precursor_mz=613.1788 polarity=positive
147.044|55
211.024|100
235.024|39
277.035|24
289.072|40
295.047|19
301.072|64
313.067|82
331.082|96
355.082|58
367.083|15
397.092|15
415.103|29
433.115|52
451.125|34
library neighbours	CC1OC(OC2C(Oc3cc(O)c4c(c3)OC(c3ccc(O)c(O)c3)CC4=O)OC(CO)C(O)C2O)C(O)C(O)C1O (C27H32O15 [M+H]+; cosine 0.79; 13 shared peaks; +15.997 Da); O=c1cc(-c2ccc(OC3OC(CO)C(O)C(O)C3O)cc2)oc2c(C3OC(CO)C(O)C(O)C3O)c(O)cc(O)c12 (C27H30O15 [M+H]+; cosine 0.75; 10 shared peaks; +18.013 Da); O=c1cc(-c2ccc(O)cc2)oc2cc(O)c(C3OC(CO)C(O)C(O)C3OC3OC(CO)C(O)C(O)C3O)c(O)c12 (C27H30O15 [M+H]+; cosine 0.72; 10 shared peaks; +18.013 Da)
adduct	[M+H]+
formula	C27H32O16
fragments	331.082 C17H15O7+; 301.072 C16H13O6+; 211.024 C9H7O6+
groups	ketone; phenol; alcohol; benzene ring
smiles	O=C1C(=C(O)C=Cc2ccc(O)cc2)C(O)=C(C2OC(CO)C(O)C(O)C2O)C(=O)C1(O)C1OC(CO)C(O)C(O)C1O
name	Hydroxysafflor Yellow A
instrument	Orbitrap ID-X
collision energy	NCE 20
